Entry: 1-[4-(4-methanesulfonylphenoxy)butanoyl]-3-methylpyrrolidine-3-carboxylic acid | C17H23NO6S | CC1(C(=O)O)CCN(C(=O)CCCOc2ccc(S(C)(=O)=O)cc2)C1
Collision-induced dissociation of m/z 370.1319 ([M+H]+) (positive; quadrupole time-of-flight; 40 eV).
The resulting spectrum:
84.0812 / 38% = C5H10N+ | 110.0607 / 3% = C6H8NO+ | 112.0762 / 19% = C6H10NO+ | 128.0712 / 16% = C6H10NO2+ | 130.0867 / 23% = C6H12NO2+ | 152.1075 / 4% = C9H14NO+ | 156.0663 / 2% = C7H10NO3+ | 173.0274 / 3% = C7H9O3S+ | 198.1128 / 100% = C10H16NO3+
CCS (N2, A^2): 179.4
